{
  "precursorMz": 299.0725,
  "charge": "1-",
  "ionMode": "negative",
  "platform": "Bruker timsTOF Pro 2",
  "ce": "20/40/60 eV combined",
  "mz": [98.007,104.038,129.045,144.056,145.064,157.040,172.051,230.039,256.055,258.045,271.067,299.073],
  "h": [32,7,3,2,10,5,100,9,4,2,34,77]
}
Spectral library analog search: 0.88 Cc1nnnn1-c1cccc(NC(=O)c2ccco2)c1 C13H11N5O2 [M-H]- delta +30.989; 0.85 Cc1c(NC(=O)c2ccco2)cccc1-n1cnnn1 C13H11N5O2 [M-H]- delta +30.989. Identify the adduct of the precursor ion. [M-H]-. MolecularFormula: C13H12N6OS. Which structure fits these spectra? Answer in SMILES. Cc1ncc(C(=O)Nc2cccc(-n3nnnc3C)c2)s1.
